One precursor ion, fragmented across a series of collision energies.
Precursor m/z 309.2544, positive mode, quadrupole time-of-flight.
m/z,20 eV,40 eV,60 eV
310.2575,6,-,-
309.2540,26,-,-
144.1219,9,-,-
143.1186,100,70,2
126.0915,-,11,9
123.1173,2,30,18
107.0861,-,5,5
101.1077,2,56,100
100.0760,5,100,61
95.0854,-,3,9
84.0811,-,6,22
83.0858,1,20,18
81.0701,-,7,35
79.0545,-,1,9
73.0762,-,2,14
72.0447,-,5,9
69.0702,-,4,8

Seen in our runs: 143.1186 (C7H15N2O+) tops the low-energy scan, 101.1077 (C5H13N2+) tops the high-energy scan.
- Precursor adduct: [M+H]+
- Formula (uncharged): C18H32N2O2
- Resolved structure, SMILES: CC(=O)N1CCCN(C(=O)CC2CC(C)CC(C)(C)C2)CC1
